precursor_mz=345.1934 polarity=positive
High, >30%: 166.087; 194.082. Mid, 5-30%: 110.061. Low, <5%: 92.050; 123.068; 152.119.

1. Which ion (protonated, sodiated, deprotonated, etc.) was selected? [M+H]+
2. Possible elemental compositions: C12H30Cl2N6O (+0.9 ppm), C18H24N4O3 (+3.7 ppm), C13H30FN2O5P (-4.4 ppm), C18H32O2S2 (+5.1 ppm); 41 CHNOPSFCl formulas within 10 ppm
3. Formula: C18H24N4O3
4. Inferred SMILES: Cc1ccn(CC(C)(O)C(=O)N2CCC(c3ccn[nH]3)CC2)c(=O)c1
5. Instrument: Bruker timsTOF Pro 2
6. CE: 20/40/60 eV combined
7. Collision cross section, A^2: 174.7
